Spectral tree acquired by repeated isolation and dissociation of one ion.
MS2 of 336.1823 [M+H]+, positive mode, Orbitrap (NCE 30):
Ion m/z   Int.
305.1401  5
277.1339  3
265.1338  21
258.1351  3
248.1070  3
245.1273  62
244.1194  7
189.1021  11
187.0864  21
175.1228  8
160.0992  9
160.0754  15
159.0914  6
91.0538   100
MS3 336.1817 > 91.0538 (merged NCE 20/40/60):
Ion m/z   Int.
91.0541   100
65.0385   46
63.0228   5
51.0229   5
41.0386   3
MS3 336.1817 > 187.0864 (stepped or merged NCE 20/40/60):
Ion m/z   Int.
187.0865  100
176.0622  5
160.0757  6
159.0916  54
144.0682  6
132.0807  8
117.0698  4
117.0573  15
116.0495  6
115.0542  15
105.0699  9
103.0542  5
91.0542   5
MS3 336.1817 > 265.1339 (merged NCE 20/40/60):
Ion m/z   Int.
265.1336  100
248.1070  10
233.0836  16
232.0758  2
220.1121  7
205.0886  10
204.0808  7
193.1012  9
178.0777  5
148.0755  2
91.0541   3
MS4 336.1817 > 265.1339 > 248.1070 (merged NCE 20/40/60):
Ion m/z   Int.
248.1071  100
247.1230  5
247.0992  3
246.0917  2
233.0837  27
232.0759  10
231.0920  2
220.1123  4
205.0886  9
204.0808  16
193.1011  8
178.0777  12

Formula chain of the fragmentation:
C19H22N5O+ -(C12H15N5O)-> C7H7+
MolecularFormula: C19H21N5O
Structure, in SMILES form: c1ccc(CN(C)C(=O)c2n[nH]nc2Nc2ccc(C)c(C)c2)cc1
